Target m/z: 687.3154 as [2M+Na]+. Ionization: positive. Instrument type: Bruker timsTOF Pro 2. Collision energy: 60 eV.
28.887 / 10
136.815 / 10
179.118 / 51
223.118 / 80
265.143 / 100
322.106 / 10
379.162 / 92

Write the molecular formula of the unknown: C20H20N4O. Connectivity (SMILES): c1cn(CCC(=O)N2CCc3ccccc3C2c2ccccc2)nn1.
